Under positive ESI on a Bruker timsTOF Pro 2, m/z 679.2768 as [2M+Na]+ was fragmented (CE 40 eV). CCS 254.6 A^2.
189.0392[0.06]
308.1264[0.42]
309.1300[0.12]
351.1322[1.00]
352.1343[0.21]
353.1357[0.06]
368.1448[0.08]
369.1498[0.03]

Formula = C18H20N2O4
Fragments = 351.1322 C18H20N2NaO4+, 308.1264 C17H19NNaO3+
Rdbe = 10
Name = 2-{[3-(dimethylcarbamoyl)phenyl]methoxy}-3-methoxybenzamide
Smiles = COc1cccc(C(N)=O)c1OCc1cccc(C(=O)N(C)C)c1
